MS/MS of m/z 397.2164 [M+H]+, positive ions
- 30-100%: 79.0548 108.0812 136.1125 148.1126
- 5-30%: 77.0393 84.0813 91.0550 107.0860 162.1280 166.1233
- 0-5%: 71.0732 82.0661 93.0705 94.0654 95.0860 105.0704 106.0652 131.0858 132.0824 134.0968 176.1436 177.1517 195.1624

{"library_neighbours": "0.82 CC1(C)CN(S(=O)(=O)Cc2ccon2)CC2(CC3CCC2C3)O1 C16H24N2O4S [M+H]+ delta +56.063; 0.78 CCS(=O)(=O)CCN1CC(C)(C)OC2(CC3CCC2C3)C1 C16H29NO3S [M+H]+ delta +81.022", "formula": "C20H32N2O4S", "smiles": "CC1(C)CN(S(=O)(=O)Cc2cc(C(C)(C)C)on2)CC2(CC3CCC2C3)O1", "instrument": "Bruker timsTOF Pro 2", "collision_energy": "60 eV", "ccs": "190.5"}
